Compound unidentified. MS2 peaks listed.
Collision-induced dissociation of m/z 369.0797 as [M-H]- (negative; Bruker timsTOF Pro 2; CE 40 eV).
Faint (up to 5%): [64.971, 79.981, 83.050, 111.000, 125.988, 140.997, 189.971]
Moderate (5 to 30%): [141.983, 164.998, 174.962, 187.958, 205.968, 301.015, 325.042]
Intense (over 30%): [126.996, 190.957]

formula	C15H19ClN4O3S
smiles	Cn1nncc1CNS(=O)(=O)c1cc(Cl)ccc1OCCC1CC1
